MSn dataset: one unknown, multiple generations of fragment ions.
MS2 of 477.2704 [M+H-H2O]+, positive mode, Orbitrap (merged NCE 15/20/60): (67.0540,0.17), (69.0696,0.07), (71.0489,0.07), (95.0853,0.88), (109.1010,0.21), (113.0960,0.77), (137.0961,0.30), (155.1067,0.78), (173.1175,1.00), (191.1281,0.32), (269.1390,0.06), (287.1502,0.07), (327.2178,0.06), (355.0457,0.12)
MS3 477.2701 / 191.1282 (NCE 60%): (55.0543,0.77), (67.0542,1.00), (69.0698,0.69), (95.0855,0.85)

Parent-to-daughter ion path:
C23H41O10+, minus C14H22O6 gives C9H19O4+
{"formula": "C23H42O11", "class": "Organic oxygen compounds > Organooxygen compounds > Carbohydrates and carbohydrate conjugates", "smiles": "CCC(C)C(CC(O)CC(=O)O)OC(=O)CC(O)CC(OC1OC(CO)C(O)C1O)C(C)CC"}
